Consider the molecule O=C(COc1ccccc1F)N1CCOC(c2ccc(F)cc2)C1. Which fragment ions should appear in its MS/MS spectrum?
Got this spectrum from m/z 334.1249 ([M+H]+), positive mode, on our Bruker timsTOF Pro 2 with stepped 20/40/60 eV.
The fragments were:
[334.126, 1.000] C18H18F2NO3+; [194.098, 0.422] C11H13FNO+; [164.088, 0.325] C10H11FN+; [125.040, 0.295] C7H6FO+; [109.045, 0.292] C7H6F+; [182.098, 0.280] C10H13FNO+; [97.045, 0.238] C6H6F+; [95.030, 0.197] C6H4F+; [197.061, 0.175] C10H10FO3+; [77.039, 0.148] C6H5+; [150.072, 0.141] C9H9FN+; [138.072, 0.134] C8H9FN+; [122.052, 0.127] C8H7F+; [123.061, 0.118] C8H8F+; [148.057, 0.102]; [124.057, 0.099]; [103.055, 0.094] C8H7+
